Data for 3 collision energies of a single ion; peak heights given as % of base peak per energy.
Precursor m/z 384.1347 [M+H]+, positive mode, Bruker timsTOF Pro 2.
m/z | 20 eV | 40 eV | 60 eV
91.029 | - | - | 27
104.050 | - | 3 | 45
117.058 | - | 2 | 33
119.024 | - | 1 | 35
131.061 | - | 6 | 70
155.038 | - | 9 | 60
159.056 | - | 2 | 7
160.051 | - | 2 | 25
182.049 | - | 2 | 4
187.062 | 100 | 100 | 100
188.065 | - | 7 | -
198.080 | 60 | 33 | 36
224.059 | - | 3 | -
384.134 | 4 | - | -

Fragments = 198.080 C9H13ClN3+; 187.062 C9H7N4O+; 160.051 C8H6N3O+; 155.038 C7H8ClN2+; 131.061 C8H7N2+; 119.024 C6H3N2O+; 117.058 C8H7N+; 104.050 C7H6N+
Formula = C18H18ClN7O
Smiles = O=C(Nc1cccnc1-n1cccn1)N1CCN(c2ccncc2Cl)CC1
